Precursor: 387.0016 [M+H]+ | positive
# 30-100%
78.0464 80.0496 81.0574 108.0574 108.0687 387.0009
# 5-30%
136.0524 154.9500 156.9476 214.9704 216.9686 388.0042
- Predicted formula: C14H15BrN2O4S
- Fragmentation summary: 108.0687 C6H8N2+, 108.0574 C7H8O+, 80.0496 C5H6N+
- Molecular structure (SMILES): COc1cc(S(=O)(=O)Nc2cccc(C)n2)c(OC)cc1Br
- MS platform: Bruker timsTOF Pro 2
- CE: 20/40/60 eV combined
- Collision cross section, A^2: 177.4
